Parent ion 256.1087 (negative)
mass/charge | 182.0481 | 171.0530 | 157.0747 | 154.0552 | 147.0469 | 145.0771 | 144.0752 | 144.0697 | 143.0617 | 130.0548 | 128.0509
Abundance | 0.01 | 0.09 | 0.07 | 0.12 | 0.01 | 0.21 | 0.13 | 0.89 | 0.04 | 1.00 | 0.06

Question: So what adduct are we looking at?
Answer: [M-H]-
Question: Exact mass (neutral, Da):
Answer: 257.1164
Question: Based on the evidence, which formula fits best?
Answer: C14H15N3O2
Question: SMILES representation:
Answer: Cc1cc2cc(NC(=O)C3CNC(=O)C3)ccc2[nH]1
Question: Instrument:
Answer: Bruker timsTOF Pro 2
Question: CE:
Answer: 60 eV
Question: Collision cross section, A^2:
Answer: 162.2
